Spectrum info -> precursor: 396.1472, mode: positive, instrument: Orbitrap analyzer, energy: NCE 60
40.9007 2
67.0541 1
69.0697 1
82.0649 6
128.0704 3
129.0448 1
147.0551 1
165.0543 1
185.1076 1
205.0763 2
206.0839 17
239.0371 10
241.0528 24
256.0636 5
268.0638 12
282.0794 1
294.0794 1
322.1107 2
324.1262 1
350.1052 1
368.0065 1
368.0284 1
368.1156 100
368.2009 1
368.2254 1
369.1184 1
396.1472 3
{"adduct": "[M+H]+", "candidate_formulas": "C21H22N3O3P (+0.1 ppm), C22H22ClN3O2 (-0.3 ppm), C9H21ClF3N9O3 (-2.2 ppm), C14H28F3NO4S2 (-3.2 ppm), C15H19ClFN9O (+3.6 ppm); 62 CHNOPSFCl formulas within 5 ppm", "formula": "C22H22ClN3O2", "smiles": "CCOC(=O)C1CCN(c2nc(-c3ccc(Cl)cc3)nc3ccccc23)CC1", "name": "ethyl 1-[2-(4-chlorophenyl)quinazolin-4-yl]piperidine-4-carboxylate"}
